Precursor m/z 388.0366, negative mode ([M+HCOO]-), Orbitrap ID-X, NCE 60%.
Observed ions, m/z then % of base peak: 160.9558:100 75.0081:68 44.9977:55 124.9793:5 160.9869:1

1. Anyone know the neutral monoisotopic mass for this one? 343.0378
2. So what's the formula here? C15H15Cl2NO4
3. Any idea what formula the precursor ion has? C16H16Cl2NO6-
4. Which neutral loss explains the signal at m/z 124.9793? C10H14ClNO5
5. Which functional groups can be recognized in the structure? amide; alcohol; benzene ring; furan; aryl chloride
6. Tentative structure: Cc1ccc(C(O)CNC(=O)COc2ccc(Cl)cc2Cl)o1
